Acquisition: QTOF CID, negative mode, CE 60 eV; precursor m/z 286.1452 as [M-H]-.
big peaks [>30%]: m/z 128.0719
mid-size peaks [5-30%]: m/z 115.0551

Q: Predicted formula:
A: C17H21NO3
Q: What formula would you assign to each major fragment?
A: 128.0719 C6H10NO2-, 115.0551 C9H7-
Q: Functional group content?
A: carboxylic acid; amide; benzene ring; piperidine
Q: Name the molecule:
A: (2R)-1-[2-(2,3-dihydro-1H-inden-1-yl)acetyl]piperidine-2-carboxylic acid
Q: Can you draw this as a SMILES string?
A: O=C(O)C1CCCCN1C(=O)CC1CCc2ccccc21
